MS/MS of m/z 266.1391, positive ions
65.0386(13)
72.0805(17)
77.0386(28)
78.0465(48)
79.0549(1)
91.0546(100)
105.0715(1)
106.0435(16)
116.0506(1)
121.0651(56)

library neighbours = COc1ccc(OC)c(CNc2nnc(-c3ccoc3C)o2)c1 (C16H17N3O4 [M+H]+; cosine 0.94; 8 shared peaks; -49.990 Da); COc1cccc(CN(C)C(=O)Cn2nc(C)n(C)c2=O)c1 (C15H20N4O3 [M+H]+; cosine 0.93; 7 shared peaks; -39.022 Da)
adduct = [M+H]+
formula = C14H19NO4
precursor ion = C14H20NO4+
smiles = COc1cccc(CC(=O)NC(C(=O)O)C(C)C)c1
instrument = Bruker timsTOF Pro 2
collision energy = 60 eV
ccs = 160.5
